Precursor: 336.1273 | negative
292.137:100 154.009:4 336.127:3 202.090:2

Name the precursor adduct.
[M-H]-
State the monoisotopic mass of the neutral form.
337.1348
Formula:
C17H23NO4S
Exercise: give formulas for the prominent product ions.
292.137 C16H22NO2S-, 154.009 C7H6O2S-
What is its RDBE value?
7
In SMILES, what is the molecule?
O=C(O)Cc1cccc(S(=O)(=O)N2CCC(C3CCCC3)C2)c1
Which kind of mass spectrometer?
Orbitrap ID-X
Collision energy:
NCE 20%
